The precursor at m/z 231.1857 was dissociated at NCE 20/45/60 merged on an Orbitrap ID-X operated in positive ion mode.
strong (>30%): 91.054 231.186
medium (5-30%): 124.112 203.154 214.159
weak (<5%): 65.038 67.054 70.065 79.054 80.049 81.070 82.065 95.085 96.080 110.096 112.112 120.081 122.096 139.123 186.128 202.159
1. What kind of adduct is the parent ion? [M+H]+
2. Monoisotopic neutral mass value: 230.1783
3. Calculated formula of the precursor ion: C15H23N2+
4. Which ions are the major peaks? 214.159 C15H20N+; 203.154 C13H19N2+; 202.159 C14H20N+; 124.112 C8H14N+; 96.080 C6H10N+; 91.054 C7H7+
5. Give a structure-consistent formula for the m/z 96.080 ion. C6H10N+
6. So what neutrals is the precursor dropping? H3N (ammonia) to 214.159, C2H4 (ethylene) to 203.154
7. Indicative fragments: 91.054 = benzyl/tropylium
8. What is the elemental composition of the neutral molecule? C15H22N2
9. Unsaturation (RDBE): 6
10. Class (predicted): Organoheterocyclic compounds > Piperidines > Benzylpiperidines
11. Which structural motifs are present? secondary amine, tertiary amine, benzene ring, piperidine, pyrrolidine
12. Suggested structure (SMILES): c1ccc(CN2CCCCC23CCNC3)cc1
